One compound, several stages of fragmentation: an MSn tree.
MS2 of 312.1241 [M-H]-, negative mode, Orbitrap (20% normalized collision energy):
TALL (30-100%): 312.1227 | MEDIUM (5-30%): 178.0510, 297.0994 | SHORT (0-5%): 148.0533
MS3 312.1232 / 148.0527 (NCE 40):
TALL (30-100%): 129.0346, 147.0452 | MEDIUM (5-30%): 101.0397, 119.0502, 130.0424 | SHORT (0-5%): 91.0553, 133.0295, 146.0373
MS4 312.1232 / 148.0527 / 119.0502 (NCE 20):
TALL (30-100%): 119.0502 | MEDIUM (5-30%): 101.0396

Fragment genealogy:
C18H18NO4-, minus C9H10NO2 gives C9H8O2-, minus CHO gives C8H7O-
{"formula": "C18H19NO4", "class": "Methoxyphenols", "smiles": "COc1cc(C=CC(=O)NCCc2ccc(O)cc2)ccc1O", "name": "N-trans-Feruloyltyramine"}
